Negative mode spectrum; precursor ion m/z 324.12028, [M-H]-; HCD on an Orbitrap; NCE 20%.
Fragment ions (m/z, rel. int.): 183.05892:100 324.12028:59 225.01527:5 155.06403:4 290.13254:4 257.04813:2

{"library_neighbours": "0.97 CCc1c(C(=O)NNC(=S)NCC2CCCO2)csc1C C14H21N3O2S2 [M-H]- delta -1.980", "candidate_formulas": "C20H17F2NO (-0.8 ppm), C15H23N3OS2 (-2.1 ppm), C8H20FN9S2 (+2.6 ppm), C7H16F5N7O2 (-3.1 ppm), C9H20ClN7O4 (+3.2 ppm); 23 CHNOPSFCl formulas within 5 ppm", "formula": "C15H23N3OS2", "precursor_ion": "C15H22N3OS2-", "fragments": "225.01527 C9H9N2OS2-; 183.05892 C8H11N2OS-; 155.06403 C7H11N2S-", "smiles": "CCc1c(C(=O)NNC(=S)NC2CCCCC2)csc1C"}
